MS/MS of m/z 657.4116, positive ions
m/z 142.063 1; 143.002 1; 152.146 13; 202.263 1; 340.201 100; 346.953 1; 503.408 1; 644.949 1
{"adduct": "[2M+Na]+", "neutral_mass": "317.2103", "formula": "C18H27N3O2", "groups": "amide, alcohol, pyridine, pyrrolidine", "smiles": "OC1CCCCC1C1CCCN1C(=O)c1ccnc(NCC)c1", "instrument": "Bruker timsTOF Pro 2", "collision_energy": "40 eV", "ccs": "258.1"}
